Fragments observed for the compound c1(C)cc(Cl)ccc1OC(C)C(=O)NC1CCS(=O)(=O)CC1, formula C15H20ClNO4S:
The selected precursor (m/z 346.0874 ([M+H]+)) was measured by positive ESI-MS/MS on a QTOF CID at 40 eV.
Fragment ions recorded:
strong (> 30 %): [169.0422 [C9H10ClO+] 125.0162 [C7H6Cl+] 176.0750 [C7H14NO2S+]]
medium (5–30 %): [141.0476 [C8H10Cl+] 141.0108 [C7H6ClO+] 133.0325 [C5H9O2S+] 105.0708 [C8H9+] 150.0594 [C5H12NO2S+] 134.0736 126.0921 [C7H12NO+] 112.0764 [C6H10NO+] 133.0659 [C9H9O+]]
CCS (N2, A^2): 183.0
